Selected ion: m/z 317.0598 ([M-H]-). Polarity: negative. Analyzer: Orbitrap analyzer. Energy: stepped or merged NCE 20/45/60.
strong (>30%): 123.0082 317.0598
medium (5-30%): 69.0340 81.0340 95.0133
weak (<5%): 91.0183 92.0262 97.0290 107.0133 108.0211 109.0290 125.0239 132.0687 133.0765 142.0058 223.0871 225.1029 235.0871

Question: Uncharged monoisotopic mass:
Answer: 318.0674
Question: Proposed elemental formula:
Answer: C15H14N2O4S
Question: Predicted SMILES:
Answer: O=S(=O)(Nc1cnc2c(c1)CCC2)c1cccc2c1OCO2
